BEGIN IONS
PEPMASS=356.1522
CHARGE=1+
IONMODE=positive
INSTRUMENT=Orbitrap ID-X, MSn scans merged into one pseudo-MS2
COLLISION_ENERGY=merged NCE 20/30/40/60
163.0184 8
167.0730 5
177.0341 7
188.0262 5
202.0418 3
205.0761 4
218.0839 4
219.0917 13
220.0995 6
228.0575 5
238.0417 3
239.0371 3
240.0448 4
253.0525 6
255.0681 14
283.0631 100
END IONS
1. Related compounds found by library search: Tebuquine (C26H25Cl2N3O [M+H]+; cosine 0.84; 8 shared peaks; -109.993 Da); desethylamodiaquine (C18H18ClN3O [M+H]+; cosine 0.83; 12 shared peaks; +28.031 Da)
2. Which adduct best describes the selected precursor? [M+H]+
3. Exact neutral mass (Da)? 355.1451
4. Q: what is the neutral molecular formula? C20H22ClN3O
5. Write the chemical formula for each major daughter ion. 283.0631 C16H12ClN2O+, 255.0681 C15H12ClN2+, 219.0917 C15H11N2+
6. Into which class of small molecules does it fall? Aminoquinolines and derivatives
7. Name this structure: amodiaquine
8. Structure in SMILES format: N(CC)(CC)Cc1cc(Nc2ccnc3cc(Cl)ccc23)ccc1O
